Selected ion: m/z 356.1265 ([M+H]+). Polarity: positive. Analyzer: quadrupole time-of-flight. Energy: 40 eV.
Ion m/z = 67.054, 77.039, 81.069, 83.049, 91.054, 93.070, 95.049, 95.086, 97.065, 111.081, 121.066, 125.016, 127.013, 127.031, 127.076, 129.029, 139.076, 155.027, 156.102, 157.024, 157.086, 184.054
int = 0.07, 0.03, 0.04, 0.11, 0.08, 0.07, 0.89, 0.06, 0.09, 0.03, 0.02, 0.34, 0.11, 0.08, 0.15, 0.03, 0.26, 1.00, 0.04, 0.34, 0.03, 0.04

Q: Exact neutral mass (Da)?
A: 355.1187
Q: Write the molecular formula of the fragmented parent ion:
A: C17H23ClNO5+
Q: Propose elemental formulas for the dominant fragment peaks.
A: 155.027 C8H8ClO+, 139.076 C8H11O2+, 127.076 C7H11O2+, 125.016 C7H6Cl+, 95.049 C6H7O+
Q: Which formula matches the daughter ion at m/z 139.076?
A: C8H11O2+
Q: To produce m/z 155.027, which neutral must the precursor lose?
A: C9H15NO4
Q: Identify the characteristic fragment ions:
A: 125.016 = chlorobenzyl, 91.054 = benzyl/tropylium
Q: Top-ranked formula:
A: C17H22ClNO5
Q: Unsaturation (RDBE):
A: 7
Q: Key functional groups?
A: carboxylic acid; amide; methoxy; benzene ring; aryl chloride
Q: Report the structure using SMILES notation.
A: COc1ccc(Cl)cc1CC(=O)NCC(C(=O)O)C1CCOCC1
